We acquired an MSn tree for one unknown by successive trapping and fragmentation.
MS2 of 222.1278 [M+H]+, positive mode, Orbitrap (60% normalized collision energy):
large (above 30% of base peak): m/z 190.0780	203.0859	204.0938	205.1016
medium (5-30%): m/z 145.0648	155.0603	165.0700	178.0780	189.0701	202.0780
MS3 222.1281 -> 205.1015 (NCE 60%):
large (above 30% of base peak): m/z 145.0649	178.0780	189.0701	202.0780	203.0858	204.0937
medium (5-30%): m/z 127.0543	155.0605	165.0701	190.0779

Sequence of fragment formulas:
C16H16N+ -(H3N)-> C16H13+
Formula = C16H15N
Smiles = CC12NC(Cc3ccccc31)c1ccccc12
